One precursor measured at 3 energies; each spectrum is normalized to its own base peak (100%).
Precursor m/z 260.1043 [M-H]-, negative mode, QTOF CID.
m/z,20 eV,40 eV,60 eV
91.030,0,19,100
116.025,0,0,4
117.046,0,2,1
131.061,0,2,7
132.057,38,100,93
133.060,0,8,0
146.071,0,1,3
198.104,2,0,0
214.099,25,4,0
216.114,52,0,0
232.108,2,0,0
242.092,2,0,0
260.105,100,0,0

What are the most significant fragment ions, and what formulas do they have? 216.114 C12H14N3O-, 214.099 C12H12N3O-, 132.057 C7H6N3-. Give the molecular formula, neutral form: C13H15N3O3. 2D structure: Cc1nc(N2CCCC(O)(C(=O)O)C2)ccc1C#N. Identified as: 1-(5-cyano-6-methylpyridin-2-yl)-3-hydroxypiperidine-3-carboxylic acid.
